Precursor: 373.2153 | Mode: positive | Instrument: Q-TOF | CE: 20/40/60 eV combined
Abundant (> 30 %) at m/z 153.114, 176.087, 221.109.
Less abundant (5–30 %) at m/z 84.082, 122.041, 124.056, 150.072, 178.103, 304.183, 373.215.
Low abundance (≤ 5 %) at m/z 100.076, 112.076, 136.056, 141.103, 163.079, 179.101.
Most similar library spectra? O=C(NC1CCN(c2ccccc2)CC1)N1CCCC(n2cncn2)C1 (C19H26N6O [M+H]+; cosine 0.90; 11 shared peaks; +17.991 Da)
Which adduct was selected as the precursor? [M+H]+
Identify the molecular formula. C19H25FN6O
Which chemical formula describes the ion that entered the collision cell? C19H26FN6O+
What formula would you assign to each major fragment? 221.109 C12H14FN2O+; 176.087 C11H11FN+; 153.114 C7H13N4+
Seeing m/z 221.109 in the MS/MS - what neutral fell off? C7H12N4
Tentative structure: n1cncn1CC1CCCN1C(=O)NCC1CCN(c2ccc(F)cc2)C1
